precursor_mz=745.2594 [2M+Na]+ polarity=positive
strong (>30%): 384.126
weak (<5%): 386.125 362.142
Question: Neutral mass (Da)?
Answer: 361.1348
Question: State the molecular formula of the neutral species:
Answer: C19H23NO4S
Question: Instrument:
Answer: Bruker timsTOF Pro 2
Question: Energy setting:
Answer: 40 eV
Question: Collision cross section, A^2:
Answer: 269.0
